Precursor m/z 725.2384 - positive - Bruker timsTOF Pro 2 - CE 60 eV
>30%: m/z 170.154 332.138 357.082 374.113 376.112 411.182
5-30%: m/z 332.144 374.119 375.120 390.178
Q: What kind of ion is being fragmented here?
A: [2M+Na]+
Q: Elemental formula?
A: C18H22ClNO4
Q: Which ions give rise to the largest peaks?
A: 170.154 C10H20NO+
Q: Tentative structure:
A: COC1(CNC(=O)C2CC23CCOc2ccc(Cl)cc23)CCOC1
